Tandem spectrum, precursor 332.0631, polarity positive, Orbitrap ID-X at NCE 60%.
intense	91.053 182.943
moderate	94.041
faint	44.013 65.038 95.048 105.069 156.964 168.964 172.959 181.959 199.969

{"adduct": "[M+H]+", "diagnostic_ions": "91.053 = benzyl/tropylium", "formula": "C17H18BrNO", "groups": "amide; benzene ring; aryl bromide", "smiles": "O=C(NCCCCc1ccccc1)c1cccc(Br)c1"}
